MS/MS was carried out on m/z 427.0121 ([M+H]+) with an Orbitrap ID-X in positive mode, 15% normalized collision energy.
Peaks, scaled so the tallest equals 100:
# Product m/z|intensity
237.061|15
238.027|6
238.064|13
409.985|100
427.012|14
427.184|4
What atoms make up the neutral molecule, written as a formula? C20H15BrN2O2S. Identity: MCL-1/BCL-2-IN-2. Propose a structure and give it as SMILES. NCCN1C(=O)c2cccc3c(Sc4ccc(Br)cc4)ccc(c23)C1=O.
